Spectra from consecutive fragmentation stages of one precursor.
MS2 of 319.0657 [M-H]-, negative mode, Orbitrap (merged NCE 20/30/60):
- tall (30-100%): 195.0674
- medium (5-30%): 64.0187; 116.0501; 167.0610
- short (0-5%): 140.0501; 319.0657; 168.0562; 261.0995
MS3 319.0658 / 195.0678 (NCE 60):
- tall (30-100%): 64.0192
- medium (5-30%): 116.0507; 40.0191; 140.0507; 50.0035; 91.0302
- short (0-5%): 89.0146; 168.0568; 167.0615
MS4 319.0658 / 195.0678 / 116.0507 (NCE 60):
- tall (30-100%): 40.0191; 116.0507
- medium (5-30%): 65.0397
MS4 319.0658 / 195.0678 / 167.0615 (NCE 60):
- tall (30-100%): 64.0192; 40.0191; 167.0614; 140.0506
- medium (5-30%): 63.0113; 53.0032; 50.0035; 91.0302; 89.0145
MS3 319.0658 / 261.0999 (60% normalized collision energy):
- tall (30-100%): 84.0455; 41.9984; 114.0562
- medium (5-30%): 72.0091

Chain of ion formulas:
C17H11N4OS-, minus C6H4OS gives C11H7N4-, minus N2 gives C11H7N2-
Formula	C17H12N4OS
Smiles	Oc1ccc(Sc2ccc3nnc(-c4ccccc4)n3n2)cc1
